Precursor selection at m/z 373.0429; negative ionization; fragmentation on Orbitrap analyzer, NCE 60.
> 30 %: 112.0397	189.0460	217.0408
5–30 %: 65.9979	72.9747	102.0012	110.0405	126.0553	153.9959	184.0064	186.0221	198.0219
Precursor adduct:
[M+Cl]-
What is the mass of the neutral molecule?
338.0737
Candidate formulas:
C15H15FN2O4S (-0.5 ppm), C10H16ClFN6O2S (+2.1 ppm), C10H18F3O7P (-2.1 ppm), C12H13F3N2O6 (+2.7 ppm); 54 CHNOPSFCl formulas within 5 ppm
Molecular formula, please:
C15H15FN2O4S
Which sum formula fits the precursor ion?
C15H15ClFN2O4S-
Structure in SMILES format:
C(=O)(CN1C(=O)CSC1=CC(=O)OCC)Nc1cccc(F)c1
